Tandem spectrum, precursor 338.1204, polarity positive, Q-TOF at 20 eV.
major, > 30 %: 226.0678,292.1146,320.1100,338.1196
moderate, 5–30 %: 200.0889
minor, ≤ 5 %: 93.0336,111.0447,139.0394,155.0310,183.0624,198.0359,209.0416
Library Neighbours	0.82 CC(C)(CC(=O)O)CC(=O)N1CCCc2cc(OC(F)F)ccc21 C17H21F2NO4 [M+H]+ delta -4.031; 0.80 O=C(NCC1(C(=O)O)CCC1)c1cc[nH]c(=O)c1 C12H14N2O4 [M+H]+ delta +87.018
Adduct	[M+H]+
Neutral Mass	337.1126
Candidate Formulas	C15H20ClN5S (+1.0 ppm), C11H23Cl2F2N3O2 (-1.2 ppm), C17H17F2NO4 (+1.7 ppm), C11H21FN5O2PS (-1.9 ppm), C12H24ClN5S2 (-9.0 ppm); 63 CHNOPSFCl formulas within 10 ppm
Formula	C17H17F2NO4
Precursor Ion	C17H18F2NO4+
Fragments	320.1100 C17H16F2NO3+, 292.1146 C16H16F2NO2+, 226.0678 C11H10F2NO2+
Smiles	O=C(O)C1(C(=O)N2CCC(Oc3cc(F)cc(F)c3)C2)CC=CC1
Name	1-[3-(3,5-difluorophenoxy)pyrrolidine-1-carbonyl]cyclopent-3-ene-1-carboxylic acid
